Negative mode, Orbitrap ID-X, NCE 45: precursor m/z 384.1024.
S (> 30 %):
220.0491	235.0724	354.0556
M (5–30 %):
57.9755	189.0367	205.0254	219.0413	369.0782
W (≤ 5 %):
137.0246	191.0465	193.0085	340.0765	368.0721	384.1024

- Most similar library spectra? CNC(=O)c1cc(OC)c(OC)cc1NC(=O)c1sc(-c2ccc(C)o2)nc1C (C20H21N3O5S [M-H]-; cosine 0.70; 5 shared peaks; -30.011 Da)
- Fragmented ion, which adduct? [M-H]-
- So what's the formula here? C19H19N3O4S
- Tentative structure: COc1cc(C(=O)Nc2nnc(Cc3ccccc3)s2)cc(OC)c1OC
